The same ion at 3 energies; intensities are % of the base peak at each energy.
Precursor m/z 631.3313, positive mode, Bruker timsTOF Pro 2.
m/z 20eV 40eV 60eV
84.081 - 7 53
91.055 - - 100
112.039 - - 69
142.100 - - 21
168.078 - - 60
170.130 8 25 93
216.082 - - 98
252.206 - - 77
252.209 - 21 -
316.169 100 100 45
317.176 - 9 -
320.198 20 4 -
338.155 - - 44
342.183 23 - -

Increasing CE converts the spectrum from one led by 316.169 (C14H26N3O3S+) to one led by 91.055 (C7H7+).
adduct: [2M+H]+
fragments: 316.169 C14H26N3O3S+; 170.130 C8H16N3O+; 91.055 C7H7+; 84.081 C5H10N+
formula: C14H25N3O3S
name: 1-[1-(2-cyclopropylpropanesulfonyl)piperidin-3-yl]imidazolidin-2-one
smiles: C1CC1C(C)CS(=O)(=O)N1CCCC(N2CCNC2=O)C1
